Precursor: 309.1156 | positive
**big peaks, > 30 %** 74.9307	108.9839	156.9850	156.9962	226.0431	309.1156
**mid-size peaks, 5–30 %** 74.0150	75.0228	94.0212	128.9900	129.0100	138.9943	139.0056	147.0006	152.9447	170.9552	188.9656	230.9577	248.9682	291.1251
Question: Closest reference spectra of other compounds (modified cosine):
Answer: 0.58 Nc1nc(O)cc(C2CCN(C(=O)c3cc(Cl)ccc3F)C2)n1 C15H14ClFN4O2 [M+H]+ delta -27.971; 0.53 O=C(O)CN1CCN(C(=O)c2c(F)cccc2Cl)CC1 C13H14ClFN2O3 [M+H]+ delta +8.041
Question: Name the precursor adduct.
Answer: [M+H-H2O]+
Question: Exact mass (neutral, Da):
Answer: 326.1197
Question: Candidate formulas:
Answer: C16H22O5S (+0.3 ppm), C16H20ClFN2O2 (-2.6 ppm), C8H17F2N8O2P (+2.7 ppm), C13H23FO6S (-3.2 ppm), C18H24Cl2O (-4.7 ppm); 29 CHNOPSFCl formulas within 5 ppm
Question: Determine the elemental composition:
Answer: C16H20ClFN2O2
Question: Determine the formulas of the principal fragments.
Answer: 226.0431 C11H10ClFNO+, 156.9850 C7H3ClFO+, 138.9943 C7H4ClO+, 108.9839 C6H2Cl+, 74.0150 C6H2+
Question: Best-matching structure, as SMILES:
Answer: O=C(c1c(F)cccc1Cl)N1CCN(CC(O)C2CC2)CC1
Question: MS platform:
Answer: Orbitrap ID-X, MSn scans merged into one pseudo-MS2
Question: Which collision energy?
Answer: stepped or merged NCE 20/40/45/60
